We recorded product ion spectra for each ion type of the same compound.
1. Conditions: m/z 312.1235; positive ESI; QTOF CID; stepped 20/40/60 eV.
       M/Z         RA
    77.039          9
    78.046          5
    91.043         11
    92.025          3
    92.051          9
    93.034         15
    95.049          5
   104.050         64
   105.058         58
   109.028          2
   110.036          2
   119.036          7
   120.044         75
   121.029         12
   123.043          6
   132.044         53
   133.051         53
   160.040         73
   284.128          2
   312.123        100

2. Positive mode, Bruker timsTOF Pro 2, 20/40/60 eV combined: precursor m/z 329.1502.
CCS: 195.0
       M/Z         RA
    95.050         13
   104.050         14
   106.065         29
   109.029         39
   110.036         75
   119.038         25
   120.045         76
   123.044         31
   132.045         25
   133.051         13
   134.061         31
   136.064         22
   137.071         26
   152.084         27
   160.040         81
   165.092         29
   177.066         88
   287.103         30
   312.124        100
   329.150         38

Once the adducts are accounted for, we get 328.1428 from 312.1235 as [M+H-NH3]+; 328.1429 from 329.1502 as [M+H]+.
formula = C18H20N2O4
fragments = from the [M+H]+ precursor, 312.124 C18H18NO4+; 177.066 C9H9N2O2+; 160.040 C9H6NO2+; 120.045 C7H6NO+; 110.036 C6H6O2+
smiles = CCCOc1ccc(OCC(=O)Nc2ccc(C(N)=O)cc2)cc1
